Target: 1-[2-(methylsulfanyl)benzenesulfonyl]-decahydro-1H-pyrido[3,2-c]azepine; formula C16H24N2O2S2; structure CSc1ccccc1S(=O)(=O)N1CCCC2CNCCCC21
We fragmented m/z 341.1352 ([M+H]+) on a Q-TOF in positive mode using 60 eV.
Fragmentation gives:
m_z: [70.066, 77.039, 79.055, 82.066, 91.055, 96.081, 110.097, 123.027]
rel_int: [199, 274, 287, 164, 153, 999, 369, 376]
label: ["C4H8N+", "C6H5+", "C6H7+", "C5H8N+", "C7H7+", "C6H10N+", "C7H12N+", "C7H7S+"]
CCS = 173.8
